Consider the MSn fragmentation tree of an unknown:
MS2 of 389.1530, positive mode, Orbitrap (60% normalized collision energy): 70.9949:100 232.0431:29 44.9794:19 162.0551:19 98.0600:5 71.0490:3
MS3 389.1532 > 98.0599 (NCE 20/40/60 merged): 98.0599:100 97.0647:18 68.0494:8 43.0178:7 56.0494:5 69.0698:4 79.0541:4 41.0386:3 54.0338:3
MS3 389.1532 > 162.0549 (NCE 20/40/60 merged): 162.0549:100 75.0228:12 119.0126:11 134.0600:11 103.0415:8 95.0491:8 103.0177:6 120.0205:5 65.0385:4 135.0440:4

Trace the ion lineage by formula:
C20H25N2O4S+ -(C15H17NO3S)-> C5H8NO+
{"adduct": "[M+H]+", "formula": "C20H24N2O4S", "smiles": "COC(=O)c1ccc(-c2nc(CN3CCOC(C4CCCO4)C3)cs2)cc1"}
